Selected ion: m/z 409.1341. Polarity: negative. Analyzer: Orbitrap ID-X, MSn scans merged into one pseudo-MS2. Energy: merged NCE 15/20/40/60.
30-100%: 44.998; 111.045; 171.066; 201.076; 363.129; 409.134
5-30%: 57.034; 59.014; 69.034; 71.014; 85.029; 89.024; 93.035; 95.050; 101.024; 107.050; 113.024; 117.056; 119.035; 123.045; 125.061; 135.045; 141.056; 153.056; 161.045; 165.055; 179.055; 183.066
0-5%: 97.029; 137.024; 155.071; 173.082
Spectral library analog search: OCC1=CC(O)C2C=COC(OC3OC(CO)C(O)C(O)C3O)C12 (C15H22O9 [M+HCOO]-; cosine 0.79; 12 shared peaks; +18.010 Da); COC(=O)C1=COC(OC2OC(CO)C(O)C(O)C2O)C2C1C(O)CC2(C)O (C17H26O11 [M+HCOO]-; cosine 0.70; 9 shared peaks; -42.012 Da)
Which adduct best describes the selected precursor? [M+HCOO]-
Formula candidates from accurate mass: C15H24O10 (-2.9 ppm), C16H26Cl2F4 (+3.1 ppm), C13H23F3O8 (+3.8 ppm); 51 CHNOPSFCl formulas within 5 ppm
What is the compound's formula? C15H24O10
Assigned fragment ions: 363.129 C15H23O10-; 201.076 C9H13O5-; 44.998 CHO2-
Is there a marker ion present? 59.014 = acetate or sugar cross-ring ion
Anyone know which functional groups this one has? alcohol, glycoside, epoxide
So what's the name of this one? Dihydrocatalpol
Elucidated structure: OCC1OC(OC2OCCC3C(O)C4OC4(CO)C23)C(O)C(O)C1O
